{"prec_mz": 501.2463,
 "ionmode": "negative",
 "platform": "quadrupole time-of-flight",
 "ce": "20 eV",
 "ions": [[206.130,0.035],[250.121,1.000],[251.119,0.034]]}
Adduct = [2M-H]-
Neutral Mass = 251.1270
Formula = C12H17N3O3
Precursor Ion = C24H33N6O6-
Fragments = 250.121 C12H16N3O3-, 206.130 C11H16N3O-
Groups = carboxylic acid, amide, pyrazole
Smiles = O=C(Cn1cc(C(=O)O)cn1)NC1CCCCC1
